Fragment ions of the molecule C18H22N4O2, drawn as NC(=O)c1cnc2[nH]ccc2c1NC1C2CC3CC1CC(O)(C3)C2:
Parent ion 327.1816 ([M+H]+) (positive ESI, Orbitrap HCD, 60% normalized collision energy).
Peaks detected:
{"mz_array": [67.0541, 79.0541, 81.0697, 91.0541, 93.0697, 95.0490, 105.0697, 107.0854, 109.0648, 109.1010, 117.0446, 133.1011, 135.0552, 151.1115, 159.0664, 160.0504, 177.0770, 310.1548, 327.1811],
 "intensity_array": [7, 16, 12, 36, 21, 11, 11, 18, 3, 4, 3, 10, 2, 4, 6, 100, 64, 24, 16]}
